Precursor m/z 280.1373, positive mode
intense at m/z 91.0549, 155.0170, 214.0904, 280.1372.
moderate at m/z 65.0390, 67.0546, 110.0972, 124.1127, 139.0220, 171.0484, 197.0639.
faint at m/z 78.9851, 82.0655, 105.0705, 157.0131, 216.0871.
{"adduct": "[M+H]+", "candidate_formulas": "C8H21N7S2 (+0.1 ppm), C15H21NO2S (+2.6 ppm), C8H18FN7OS (+8.1 ppm); 13 CHNOPSFCl formulas within 10 ppm", "formula": "C15H21NO2S", "smiles": "Cc1ccc(S(=O)(=O)CC(C)NC2CC=CC2)cc1", "instrument": "Bruker timsTOF Pro 2", "collision_energy": "stepped 20/40/60 eV", "ccs": "164.9"}
